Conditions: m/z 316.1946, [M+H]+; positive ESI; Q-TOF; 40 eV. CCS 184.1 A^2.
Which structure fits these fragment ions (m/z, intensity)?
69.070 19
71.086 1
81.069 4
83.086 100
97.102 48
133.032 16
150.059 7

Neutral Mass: 315.1868
Precursor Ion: C16H30NO3S+
Fragments: 150.059 C5H12NO2S+, 133.032 C5H9O2S+, 97.102 C7H13+, 83.086 C6H11+, 69.070 C5H9+
Formula: C16H29NO3S
Smiles: CCCCC1CCC(C(=O)NCC2CCS(=O)(=O)C2)CC1
